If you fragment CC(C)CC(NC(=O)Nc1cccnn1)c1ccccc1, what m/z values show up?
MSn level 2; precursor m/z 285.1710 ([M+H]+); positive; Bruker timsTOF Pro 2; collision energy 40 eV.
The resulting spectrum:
91.055 89
96.056 100
105.070 26
122.035 8
139.062 3
CCS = 170.2
